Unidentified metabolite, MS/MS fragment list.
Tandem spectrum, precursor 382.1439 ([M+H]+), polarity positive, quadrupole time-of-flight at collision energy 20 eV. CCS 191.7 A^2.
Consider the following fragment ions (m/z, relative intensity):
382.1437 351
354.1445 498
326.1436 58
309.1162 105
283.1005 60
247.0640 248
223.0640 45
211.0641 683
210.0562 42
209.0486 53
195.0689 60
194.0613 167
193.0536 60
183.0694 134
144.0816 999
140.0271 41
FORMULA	C20H20ClN5O
SMILES	Cc1ccccc1-n1cc(CN2CCNC(=O)C2c2ccccc2Cl)nn1
